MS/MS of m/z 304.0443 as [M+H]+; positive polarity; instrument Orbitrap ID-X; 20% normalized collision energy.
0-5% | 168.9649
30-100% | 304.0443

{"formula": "C14H14BrN3", "precursor_ion": "C14H15BrN3+", "rdbe": "9", "smiles": "Brc1cccc(CNc2ccnc(C3CC3)n2)c1"}
